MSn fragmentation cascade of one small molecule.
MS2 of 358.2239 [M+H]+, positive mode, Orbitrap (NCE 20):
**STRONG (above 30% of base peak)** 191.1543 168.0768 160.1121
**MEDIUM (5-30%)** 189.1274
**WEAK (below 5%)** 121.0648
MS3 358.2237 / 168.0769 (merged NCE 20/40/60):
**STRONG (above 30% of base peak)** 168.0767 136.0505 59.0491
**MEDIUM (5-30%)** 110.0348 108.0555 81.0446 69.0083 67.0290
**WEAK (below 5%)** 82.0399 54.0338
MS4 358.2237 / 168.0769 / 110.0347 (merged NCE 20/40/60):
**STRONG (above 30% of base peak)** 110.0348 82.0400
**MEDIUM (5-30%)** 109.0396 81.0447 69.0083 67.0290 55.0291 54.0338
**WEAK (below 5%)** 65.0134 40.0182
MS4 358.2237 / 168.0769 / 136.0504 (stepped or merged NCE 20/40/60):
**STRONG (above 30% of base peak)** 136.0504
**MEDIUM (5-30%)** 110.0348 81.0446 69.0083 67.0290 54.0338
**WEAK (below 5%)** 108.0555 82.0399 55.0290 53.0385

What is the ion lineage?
C19H28N5O2+, minus C12H18N2 gives C7H10N3O2+, minus C3H6O gives C4H4N3O+
C19H28N5O2+, minus C12H18N2 gives C7H10N3O2+, minus CH4O gives C6H6N3O+
formula: C19H27N5O2
smiles: C(COC)n1ccc(NC(=O)N(C)C2CCCN(c3ccccc3)C2)n1
name: 3-[1-(2-methoxyethyl)-1H-pyrazol-3-yl]-1-methyl-1-(1-phenylpiperidin-3-yl)urea
